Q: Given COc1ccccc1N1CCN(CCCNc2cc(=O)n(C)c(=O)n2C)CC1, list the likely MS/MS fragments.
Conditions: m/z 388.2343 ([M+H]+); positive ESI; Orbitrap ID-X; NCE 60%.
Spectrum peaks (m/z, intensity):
Strong, 30-100% at m/z 70.065	82.065	190.110.
Medium, 5-30% at m/z 42.034	56.049	82.029	84.044	84.081	97.076	120.044	134.060	139.087	141.066	150.091	162.091	168.077	175.087	196.108	205.133.
Weak, 0-5% at m/z 203.118.
